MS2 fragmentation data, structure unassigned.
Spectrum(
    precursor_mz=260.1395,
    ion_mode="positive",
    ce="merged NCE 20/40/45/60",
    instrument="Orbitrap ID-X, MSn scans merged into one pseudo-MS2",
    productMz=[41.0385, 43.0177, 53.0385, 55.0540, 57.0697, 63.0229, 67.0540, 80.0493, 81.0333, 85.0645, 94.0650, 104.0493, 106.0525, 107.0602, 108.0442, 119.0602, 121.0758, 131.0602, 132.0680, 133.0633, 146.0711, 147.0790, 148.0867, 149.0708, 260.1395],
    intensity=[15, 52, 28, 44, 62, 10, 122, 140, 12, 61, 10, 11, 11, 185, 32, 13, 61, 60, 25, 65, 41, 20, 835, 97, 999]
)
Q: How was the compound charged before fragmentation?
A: [M+H]+
Q: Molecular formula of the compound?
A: C14H17N3O2
Q: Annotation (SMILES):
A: Cc1[nH]nc2cc(NC(=O)C3CCOCC3)ccc12
